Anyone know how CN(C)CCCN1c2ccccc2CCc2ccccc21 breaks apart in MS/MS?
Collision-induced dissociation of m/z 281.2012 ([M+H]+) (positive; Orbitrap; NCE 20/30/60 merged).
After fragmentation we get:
(86.0961 100) <C5H12N+>, (58.0649 73) <C3H8N+>, (281.2011 18) <C19H25N2+>, (193.0885 9) <C14H11N+>, (208.1122 5) <C15H14N+>, (236.1435 2) <C17H18N+>
